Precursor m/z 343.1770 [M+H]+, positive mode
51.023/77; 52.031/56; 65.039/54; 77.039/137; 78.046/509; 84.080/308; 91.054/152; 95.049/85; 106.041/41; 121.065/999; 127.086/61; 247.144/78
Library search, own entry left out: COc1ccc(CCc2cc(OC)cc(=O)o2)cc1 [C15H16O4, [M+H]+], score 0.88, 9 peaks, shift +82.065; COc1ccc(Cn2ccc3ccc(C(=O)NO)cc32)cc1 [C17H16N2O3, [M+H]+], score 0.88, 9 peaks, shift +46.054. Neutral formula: C18H22N4O3. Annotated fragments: 121.065 C8H9O+, 84.080 C5H10N+, 78.046 C6H6+. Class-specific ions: 121.065 = methoxybenzyl, 91.054 = benzyl/tropylium, 84.080 = tetrahydropyridinium (piperidine type), 77.039 = phenyl. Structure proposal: COc1ccc(CNC(=O)N2CCCC(Oc3cnccn3)C2)cc1. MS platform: Orbitrap ID-X, MSn scans merged into one pseudo-MS2. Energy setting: NCE 15/20/40/60 merged.
